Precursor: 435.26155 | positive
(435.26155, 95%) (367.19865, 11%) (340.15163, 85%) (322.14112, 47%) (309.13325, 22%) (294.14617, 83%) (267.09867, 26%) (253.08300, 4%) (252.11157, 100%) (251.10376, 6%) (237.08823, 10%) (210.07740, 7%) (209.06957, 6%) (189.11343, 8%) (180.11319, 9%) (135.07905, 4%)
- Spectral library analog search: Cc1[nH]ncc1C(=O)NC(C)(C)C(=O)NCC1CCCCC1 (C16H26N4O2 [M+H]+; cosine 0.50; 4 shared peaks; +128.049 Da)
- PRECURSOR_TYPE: [M+H]+
- Formula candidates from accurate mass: C23H30N8O (0.0 ppm), C28H32F2N2 (+2.1 ppm), C15H34F4N8S (-4.7 ppm); 39 CHNOPSFCl formulas within 5 ppm
- Which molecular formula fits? C23H30N8O
- Identify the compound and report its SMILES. CN(C)C(=O)c1cc2cnc(Nc3ccc(N4CCNCC4)cn3)nc2n1C1CCCC1
- Any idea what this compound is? Ribociclib
- MS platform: Orbitrap ID-X, MSn scans merged into one pseudo-MS2
- Energy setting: merged NCE 20/40/45/60
